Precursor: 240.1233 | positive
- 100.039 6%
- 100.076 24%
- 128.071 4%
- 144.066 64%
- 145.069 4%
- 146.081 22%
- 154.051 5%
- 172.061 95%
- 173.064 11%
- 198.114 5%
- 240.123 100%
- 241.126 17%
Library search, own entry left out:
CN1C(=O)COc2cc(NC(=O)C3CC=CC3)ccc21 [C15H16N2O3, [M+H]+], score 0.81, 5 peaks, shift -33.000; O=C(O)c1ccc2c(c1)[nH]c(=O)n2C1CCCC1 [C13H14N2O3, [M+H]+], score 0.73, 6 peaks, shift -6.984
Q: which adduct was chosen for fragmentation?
[M+H-CH3OH]+
State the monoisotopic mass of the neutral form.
271.1420
Chemical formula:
C13H21NO5
Major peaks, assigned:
198.114 C10H16NO3+; 172.061 C7H10NO4+; 154.051 C7H8NO3+; 146.081 C6H12NO3+; 144.066 C6H10NO3+; 128.071 C6H10NO2+; 100.076 C5H10NO+; 100.039 C4H6NO2+
Interpret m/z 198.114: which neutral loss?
C2H2O
In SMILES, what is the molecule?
COC1(CC(=O)N2CCC(OC)(C(=O)O)C2)CCC1
Which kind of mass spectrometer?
Bruker timsTOF Pro 2
Which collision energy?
20 eV
Collision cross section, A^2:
152.0
